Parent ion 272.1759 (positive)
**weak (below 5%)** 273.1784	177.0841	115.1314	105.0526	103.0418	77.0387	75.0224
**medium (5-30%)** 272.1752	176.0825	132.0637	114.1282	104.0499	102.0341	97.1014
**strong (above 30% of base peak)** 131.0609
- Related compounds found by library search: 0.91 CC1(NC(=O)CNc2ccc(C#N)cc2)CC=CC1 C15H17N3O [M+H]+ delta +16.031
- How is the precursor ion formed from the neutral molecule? [M+H]+
- Neutral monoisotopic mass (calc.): 271.1685
- Best-fit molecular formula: C16H21N3O
- What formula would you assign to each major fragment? 176.0825 C9H10N3O+, 131.0609 C8H7N2+, 114.1282 C7H16N+, 104.0499 C7H6N+, 103.0418 C7H5N+, 102.0341 C7H4N+, 97.1014 C7H13+, 77.0387 C6H5+
- Any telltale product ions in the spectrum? 77.0387 = phenyl
- Double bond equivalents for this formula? 8
- Annotated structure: CC1CCCC(NC(=O)CNc2ccc(C#N)cc2)C1
- Which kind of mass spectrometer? Bruker timsTOF Pro 2
- Which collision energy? stepped 20/40/60 eV
- CCS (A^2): 177.7
